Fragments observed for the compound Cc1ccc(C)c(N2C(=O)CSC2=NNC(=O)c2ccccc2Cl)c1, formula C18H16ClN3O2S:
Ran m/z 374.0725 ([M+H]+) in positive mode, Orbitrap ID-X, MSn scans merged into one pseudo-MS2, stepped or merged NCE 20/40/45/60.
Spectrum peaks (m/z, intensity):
mz_values: [138.994, 145.076, 374.072, 177.048, 191.064, 75.023, 147.092, 139.006]
intensity_values: [1.00, 0.94, 0.79, 0.72, 0.70, 0.69, 0.58, 0.44]
label: ["C7H4ClO+", "C9H9N2+", "C18H17ClN3O2S+", "C9H9N2S+", "C10H11N2S+", "C6H3+", "C9H11N2+", null]
